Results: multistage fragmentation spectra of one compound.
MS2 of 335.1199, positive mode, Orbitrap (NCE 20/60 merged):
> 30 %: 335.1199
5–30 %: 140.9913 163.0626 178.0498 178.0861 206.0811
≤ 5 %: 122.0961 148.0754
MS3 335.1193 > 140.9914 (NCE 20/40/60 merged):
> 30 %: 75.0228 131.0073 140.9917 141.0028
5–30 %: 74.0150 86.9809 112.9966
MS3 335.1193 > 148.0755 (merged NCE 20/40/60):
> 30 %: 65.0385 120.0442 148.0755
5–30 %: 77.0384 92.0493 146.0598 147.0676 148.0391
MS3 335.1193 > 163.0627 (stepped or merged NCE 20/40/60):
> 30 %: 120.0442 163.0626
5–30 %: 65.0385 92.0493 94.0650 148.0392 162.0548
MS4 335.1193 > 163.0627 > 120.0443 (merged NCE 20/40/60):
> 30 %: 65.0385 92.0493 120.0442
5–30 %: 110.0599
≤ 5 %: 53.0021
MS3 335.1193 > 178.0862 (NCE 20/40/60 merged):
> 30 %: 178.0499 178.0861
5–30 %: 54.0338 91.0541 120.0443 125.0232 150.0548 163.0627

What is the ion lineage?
C17H17F2N2O3+ -(C8H7F2NO2)-> C9H10NO+
C17H17F2N2O3+ -(C8H8F2NO)-> C9H9NO2+ -(C2H3O)-> C7H6NO+
C17H17F2N2O3+ -(C7H5F2NO)-> C10H12NO2+
{"adduct": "[M+H]+", "formula": "C17H16F2N2O3", "smiles": "COc1cc(=O)n2c(c1C(=O)Nc1cc(F)cc(F)c1)CCCC2"}
